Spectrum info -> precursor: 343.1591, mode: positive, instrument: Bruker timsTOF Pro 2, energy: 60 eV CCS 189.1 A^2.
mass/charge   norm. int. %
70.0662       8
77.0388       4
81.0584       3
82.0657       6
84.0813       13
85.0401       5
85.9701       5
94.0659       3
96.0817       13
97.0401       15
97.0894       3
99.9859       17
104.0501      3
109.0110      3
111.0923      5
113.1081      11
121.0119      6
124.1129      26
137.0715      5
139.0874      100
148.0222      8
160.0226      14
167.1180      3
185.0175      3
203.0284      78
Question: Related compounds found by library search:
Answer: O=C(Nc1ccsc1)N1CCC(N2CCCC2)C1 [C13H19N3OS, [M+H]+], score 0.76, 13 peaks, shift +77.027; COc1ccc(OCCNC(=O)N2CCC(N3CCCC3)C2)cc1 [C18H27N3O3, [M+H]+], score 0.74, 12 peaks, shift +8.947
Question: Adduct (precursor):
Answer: [M+H]+
Question: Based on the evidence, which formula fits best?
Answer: C18H22N4OS
Question: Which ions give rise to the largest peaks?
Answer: 203.0284 C10H7N2OS+, 160.0226 C9H6NS+, 139.0874 C7H11N2O+, 124.1129 C8H14N+, 97.0401 C4H5N2O+
Question: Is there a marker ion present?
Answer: 70.0662 = pyrrolinium (proline/pyrrolidine immonium)
Question: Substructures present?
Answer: tertiary amine; urea; benzene ring; pyrrolidine
Question: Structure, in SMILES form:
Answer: O=C(Nc1cc(-c2ccccc2)ns1)N1CCC(N2CCCC2)C1
